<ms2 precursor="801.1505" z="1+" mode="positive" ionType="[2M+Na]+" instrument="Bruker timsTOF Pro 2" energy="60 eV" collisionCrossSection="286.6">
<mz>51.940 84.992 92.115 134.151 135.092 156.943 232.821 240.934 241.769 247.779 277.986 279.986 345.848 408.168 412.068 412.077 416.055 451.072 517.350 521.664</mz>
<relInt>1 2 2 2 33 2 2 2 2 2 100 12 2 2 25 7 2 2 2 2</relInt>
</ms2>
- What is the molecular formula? C18H17Cl2N5O
- What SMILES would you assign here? c1cc(Cl)ccc1-n1ncc(NC2CCCc3c2cnn3C)c(Cl)c1=O
